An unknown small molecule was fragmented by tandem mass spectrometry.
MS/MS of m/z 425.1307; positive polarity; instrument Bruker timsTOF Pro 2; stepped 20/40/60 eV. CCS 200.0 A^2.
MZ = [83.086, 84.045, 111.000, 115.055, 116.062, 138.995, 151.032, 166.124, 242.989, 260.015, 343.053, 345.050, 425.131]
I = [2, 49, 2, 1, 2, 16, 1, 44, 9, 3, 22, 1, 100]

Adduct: [M+H]+
Anyone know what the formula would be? C20H25ClN2O4S
Which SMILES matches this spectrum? S(=O)(=O)(c1ccc(Cl)cc1)C1(C(=O)NC2CC(=O)N(C3CCCCC3)C2)CC1
